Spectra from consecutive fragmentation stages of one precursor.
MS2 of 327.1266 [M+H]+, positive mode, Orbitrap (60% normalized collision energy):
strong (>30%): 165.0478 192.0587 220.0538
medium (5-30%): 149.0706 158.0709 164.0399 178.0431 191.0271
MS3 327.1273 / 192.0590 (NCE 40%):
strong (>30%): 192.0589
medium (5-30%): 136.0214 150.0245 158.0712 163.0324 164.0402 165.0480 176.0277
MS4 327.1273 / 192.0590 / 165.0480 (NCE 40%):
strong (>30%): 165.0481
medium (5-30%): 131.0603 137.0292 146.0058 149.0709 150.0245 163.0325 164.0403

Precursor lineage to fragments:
C17H19N4OS+, minus C8H9NO gives C9H10N3S+, minus CHN gives C8H9N2S+
{"formula": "C17H18N4OS", "smiles": "CN(C)c1ccnc2sc(C(=O)NCc3ccccc3)c(N)c12"}
